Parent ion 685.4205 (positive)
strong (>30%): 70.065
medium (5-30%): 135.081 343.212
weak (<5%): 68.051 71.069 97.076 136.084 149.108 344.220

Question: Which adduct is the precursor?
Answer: [2M+H]+
Question: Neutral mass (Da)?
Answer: 342.2056
Question: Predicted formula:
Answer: C19H26N4O2
Question: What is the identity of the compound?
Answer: 2-(3,5-dimethyl-1H-pyrazol-4-yl)-N-[(4-methoxy-3-methylphenyl)methyl]pyrrolidine-1-carboxamide
Question: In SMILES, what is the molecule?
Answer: COc1ccc(CNC(=O)N2CCCC2c2c(C)n[nH]c2C)cc1C
Question: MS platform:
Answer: Bruker timsTOF Pro 2
Question: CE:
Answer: 60 eV
Question: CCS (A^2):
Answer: 253.2
